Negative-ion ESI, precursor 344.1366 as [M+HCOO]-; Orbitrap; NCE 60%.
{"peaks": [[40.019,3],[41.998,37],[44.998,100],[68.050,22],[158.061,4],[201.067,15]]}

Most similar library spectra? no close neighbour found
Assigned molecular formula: C15H17N5O2
Formula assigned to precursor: C16H18N5O4-
Assign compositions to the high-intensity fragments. 201.067 C11H9N2O2-, 158.061 C10H8NO-, 41.998 CNO-
Proposed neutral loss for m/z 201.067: C5H9N3O2
Class-specific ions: 41.998 = cyanate
Which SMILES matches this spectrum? C(=O)(c1cnnn1CC)N1Cc2ccccc2CC1C(N)=O
